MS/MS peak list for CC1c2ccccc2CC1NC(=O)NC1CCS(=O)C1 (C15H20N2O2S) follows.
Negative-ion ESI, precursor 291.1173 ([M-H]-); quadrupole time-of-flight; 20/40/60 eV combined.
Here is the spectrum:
101.0066	100
291.1171	19
100.0231	15
161.0367	13
189.1004	8
161.0418	4
